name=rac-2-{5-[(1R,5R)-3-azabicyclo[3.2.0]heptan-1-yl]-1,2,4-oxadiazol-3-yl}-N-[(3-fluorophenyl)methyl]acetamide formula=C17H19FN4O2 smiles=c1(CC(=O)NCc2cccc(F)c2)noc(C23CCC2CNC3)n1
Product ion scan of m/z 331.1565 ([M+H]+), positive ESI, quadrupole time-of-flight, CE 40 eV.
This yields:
over 30% at m/z 109.046.
5 to 30% at m/z 94.066, 96.082.
up to 5% at m/z 83.030, 208.089.
